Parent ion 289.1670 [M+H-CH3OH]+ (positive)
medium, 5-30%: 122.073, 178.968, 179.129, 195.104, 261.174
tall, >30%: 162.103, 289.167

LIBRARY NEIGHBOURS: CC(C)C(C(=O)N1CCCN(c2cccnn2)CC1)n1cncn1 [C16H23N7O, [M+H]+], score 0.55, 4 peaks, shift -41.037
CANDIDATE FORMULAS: C9H24N10OS (+1.3 ppm), C15H29ClN2O3 (-2.3 ppm), C16H24N4O3 (+3.4 ppm), C16H24F4N2 (-5.1 ppm), C16H27ClF2N2 (+8.9 ppm); 19 CHNOPSFCl formulas within 10 ppm
FORMULA: C16H24N4O3
PRECURSOR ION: C15H21N4O2+
FRAGMENTS: 179.129 C9H15N4+; 162.103 C9H12N3+; 122.073 C6H8N3+
NAME: methyl 3,3-dimethyl-4-oxo-4-[4-(pyridazin-3-yl)-1,4-diazepan-1-yl]butanoate
SMILES: COC(=O)CC(C)(C)C(=O)N1CCCN(c2cccnn2)CC1
INSTRUMENT: Bruker timsTOF Pro 2
COLLISION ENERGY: 20 eV
CCS: 159.4
